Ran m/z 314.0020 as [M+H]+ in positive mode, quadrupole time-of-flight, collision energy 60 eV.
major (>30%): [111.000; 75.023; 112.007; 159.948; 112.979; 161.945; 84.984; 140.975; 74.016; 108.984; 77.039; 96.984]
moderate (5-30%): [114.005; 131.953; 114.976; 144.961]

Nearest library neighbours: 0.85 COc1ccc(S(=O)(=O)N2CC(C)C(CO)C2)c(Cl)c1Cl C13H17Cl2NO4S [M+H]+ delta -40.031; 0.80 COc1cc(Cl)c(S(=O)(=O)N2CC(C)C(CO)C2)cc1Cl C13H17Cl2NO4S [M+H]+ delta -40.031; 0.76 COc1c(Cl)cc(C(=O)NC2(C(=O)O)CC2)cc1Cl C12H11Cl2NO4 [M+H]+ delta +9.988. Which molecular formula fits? C10H13Cl2NO4S. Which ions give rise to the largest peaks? 144.961 C6H3Cl2+, 111.000 C6H4Cl+, 108.984 C6H2Cl+, 77.039 C6H5+. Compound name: 3,4-dichloro-N-(3-hydroxypropyl)-2-methoxybenzene-1-sulfonamide. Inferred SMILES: COc1c(S(=O)(=O)NCCCO)ccc(Cl)c1Cl.
